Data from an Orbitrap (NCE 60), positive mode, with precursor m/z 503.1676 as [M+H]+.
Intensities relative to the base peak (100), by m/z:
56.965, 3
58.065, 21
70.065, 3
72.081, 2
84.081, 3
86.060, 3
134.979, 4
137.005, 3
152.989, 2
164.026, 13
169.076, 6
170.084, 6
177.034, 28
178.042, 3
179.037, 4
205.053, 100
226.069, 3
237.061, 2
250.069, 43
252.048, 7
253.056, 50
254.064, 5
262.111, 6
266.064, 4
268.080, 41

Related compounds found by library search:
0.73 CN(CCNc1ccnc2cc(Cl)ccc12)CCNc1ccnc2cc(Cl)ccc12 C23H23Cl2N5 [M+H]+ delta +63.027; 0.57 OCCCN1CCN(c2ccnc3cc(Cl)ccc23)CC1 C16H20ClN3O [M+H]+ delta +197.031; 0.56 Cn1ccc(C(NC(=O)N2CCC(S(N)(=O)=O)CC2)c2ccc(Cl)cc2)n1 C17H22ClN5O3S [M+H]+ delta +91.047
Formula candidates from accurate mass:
C17H24ClFN10O5 (-0.1 ppm), C17H30Cl2F2N8OS (-1.0 ppm), C28H27ClN4OS (+1.8 ppm), C12H33Cl2N8O7P (+3.3 ppm); 221 CHNOPSFCl formulas within 5 ppm
Candidate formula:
C28H27ClN4OS
Fragment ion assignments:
268.080 C16H14NOS+, 252.048 C15H10NOS+, 250.069 C16H12NS+, 205.053 C11H10ClN2+, 170.084 C11H10N2+, 169.076 C11H9N2+, 164.026 C9H7ClN+, 58.065 C3H8N+
The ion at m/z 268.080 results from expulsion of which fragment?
C12H14ClN3
Can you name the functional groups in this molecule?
tertiary amine; aniline nitrogen; benzene ring; pyridine; aryl chloride
Best-matching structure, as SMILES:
Cc1ccc(NCCN(C)CCNc2ccnc3cc(Cl)ccc23)c2c(=O)c3ccccc3sc12
